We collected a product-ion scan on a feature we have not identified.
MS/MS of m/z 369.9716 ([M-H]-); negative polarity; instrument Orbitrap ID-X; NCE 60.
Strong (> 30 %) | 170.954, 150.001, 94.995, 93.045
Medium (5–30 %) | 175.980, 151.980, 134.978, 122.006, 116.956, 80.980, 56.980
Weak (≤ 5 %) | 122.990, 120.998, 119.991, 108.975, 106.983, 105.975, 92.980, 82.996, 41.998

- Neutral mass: 370.9801
- m/z 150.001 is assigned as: C7H4NOS-
- Loss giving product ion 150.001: C6H5ClN2O3S
- Hallmark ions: 41.998 = cyanate
- Formula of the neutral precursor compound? C13H10ClN3O4S2
- Number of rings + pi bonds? 10
- Is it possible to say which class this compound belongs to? Organic acids and derivatives > Carboxylic acids and derivatives > Amino acids, peptides, and analogues
- Candidate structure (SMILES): N1(C)C(C(=O)Nc2ccccn2)=C(O)c2sc(Cl)cc2S1(=O)=O
- Identity: Lornoxicam
